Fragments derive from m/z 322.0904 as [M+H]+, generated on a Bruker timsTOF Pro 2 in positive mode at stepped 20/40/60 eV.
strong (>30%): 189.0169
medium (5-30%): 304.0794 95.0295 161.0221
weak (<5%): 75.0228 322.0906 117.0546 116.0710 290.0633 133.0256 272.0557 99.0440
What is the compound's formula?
C13H14F3NO5
Predicted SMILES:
COC(=O)CC(O)CNC(=O)c1cccc(OC(F)(F)F)c1
